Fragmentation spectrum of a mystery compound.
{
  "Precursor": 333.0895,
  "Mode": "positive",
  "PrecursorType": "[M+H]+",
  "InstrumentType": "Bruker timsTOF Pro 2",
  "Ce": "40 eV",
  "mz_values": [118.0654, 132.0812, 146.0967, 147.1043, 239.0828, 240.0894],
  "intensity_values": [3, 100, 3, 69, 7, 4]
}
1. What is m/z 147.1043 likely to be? C10H13N+
2. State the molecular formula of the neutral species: C16H16N2O4S
3. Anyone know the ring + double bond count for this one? 10
4. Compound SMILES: CCc1ccc2c(c1)CCN2S(=O)(=O)c1cc(C(=O)O)ccn1
